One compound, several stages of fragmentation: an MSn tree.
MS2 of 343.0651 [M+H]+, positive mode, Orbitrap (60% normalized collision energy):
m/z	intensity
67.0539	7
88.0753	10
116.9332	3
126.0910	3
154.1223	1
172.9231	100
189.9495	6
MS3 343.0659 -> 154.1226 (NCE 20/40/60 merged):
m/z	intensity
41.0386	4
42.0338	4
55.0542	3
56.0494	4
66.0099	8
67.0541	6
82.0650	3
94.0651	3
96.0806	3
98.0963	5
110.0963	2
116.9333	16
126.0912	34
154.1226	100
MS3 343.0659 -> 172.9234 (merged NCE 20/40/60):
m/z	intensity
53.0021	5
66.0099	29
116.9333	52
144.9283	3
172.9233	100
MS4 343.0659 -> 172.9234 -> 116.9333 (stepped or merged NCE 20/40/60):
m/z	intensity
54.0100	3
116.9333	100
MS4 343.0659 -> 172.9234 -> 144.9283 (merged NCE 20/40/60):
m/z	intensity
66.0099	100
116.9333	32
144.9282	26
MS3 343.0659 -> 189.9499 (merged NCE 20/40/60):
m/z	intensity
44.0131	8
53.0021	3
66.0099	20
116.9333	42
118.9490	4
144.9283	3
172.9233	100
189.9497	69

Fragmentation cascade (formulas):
C14H20BrN2O3+ -(C5H4BrNO2)-> C9H16NO+
C14H20BrN2O3+ -(C9H18N2O)-> C5H2BrO2+ -(C2O2)-> C3H2Br+
C14H20BrN2O3+ -(C9H18N2O)-> C5H2BrO2+ -(CO)-> C4H2BrO+
C14H20BrN2O3+ -(C9H15NO)-> C5H5BrNO2+
Which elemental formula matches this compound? C14H19BrN2O3
What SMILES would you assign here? O=C(NCC1(N2CCOCC2)CCC1)c1ccc(Br)o1
